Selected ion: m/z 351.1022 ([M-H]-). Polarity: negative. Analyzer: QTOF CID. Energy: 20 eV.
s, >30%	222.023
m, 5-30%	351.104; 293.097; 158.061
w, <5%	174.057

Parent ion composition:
C16H19N2O5S-
What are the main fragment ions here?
293.097 C14H17N2O3S-, 222.023 C10H8NO3S-, 158.061 C10H8NO-
Anyone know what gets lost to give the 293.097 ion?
C2H2O2
Which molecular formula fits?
C16H20N2O5S
Ring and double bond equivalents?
8
Does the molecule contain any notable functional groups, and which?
carboxylic acid, methoxy, sulfonamide, benzene ring, pyridine
Annotation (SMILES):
CCC(C)N(CC(=O)O)S(=O)(=O)c1ccc(OC)c2cccnc12
